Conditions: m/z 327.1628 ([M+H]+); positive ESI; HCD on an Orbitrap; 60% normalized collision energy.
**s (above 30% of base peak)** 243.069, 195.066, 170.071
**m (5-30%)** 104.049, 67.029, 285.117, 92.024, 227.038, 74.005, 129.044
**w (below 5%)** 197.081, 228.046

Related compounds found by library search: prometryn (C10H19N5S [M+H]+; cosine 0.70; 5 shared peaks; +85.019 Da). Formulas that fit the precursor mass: C16H24FN2O2P (-1.3 ppm), C14H27FO5S (-2.5 ppm), C10H21ClF2N8 (+2.9 ppm), C18H22N4S (-3.0 ppm); 20 CHNOPSFCl formulas within 5 ppm. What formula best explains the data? C18H22N4S. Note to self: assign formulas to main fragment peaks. 285.117 C15H17N4S+, 243.069 C12H11N4S+. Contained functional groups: nitrile; thioether; benzene ring; pyrimidine. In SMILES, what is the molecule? CCCN(CCC)c1nc(SC)nc(-c2ccccc2)c1C#N.
